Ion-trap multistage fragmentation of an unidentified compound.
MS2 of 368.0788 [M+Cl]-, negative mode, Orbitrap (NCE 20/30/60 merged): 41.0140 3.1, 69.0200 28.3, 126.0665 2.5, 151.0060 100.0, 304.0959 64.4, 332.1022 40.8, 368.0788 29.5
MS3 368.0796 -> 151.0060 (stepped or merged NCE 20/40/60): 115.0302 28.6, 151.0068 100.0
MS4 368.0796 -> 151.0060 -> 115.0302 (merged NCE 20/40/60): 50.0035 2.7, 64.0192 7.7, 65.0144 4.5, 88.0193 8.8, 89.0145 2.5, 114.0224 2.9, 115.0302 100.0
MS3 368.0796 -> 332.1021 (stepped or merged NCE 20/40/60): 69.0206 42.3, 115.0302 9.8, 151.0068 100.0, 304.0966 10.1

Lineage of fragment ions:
C14H16Cl2N7O- -(C7H12ClN5O)-> C7H4ClN2- -(ClH)-> C7H3N2-
C14H16Cl2N7O- -(ClH)-> C14H15ClN7O-
formula	C14H16ClN7O
smiles	O=C(CCCn1cnnn1)NCCn1cnc2cc(Cl)ccc21
